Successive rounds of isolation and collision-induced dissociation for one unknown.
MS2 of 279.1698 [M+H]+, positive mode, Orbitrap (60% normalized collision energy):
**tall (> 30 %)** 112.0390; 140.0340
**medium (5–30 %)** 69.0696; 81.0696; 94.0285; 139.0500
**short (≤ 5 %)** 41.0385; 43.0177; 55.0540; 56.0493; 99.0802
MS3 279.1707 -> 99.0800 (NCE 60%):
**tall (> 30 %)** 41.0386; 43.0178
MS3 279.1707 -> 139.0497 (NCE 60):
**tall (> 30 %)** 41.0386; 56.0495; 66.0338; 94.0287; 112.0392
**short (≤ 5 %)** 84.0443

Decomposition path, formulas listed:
C15H23N2O3+ -(C9H12N2O2)-> C6H11O+
C15H23N2O3+ -(C9H16O)-> C6H7N2O2+
{"formula": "C15H22N2O3", "smiles": "CC(C)Oc1cccc(C(=O)NC2(C)CCOCC2)n1"}
